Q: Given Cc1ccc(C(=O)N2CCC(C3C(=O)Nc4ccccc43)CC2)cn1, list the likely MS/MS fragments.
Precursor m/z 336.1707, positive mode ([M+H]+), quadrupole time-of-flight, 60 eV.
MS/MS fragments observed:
BEGIN PEAKS
  92.0503 = 100 <C6H6N+>
  93.0577 = 58 <C6H7N+>
  120.0452 = 25 <C7H6NO+>
  122.0610 = 15 <C7H8NO+>
  107.0739 = 6 <C7H9N+>
  65.0398 = 5 <C5H5+>
  149.0719 = 5 <C8H9N2O+>
  82.0663 = 4 <C5H8N+>
  84.0822 = 3 <C5H10N+>
  78.0349 = 3 <C5H4N+>
  163.0870 = 2 <C9H11N2O+>
END PEAKS
CCS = 184.5
